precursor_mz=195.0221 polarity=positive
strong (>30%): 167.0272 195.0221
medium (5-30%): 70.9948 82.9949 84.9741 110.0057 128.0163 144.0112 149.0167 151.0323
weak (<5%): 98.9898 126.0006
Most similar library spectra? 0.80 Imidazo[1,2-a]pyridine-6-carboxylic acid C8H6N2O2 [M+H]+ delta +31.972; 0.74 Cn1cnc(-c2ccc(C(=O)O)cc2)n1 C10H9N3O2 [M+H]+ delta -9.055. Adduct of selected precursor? [M+H]+. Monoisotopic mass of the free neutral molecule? 194.0150. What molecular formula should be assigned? C8H6N2O2S. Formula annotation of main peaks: 167.0272 C7H7N2OS+, 151.0323 C7H7N2S+, 149.0167 C7H5N2S+. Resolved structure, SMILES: Cc1nsc2ncc(C(=O)O)cc12. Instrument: Orbitrap ID-X, MSn scans merged into one pseudo-MS2. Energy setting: stepped or merged NCE 20/40/45/60.
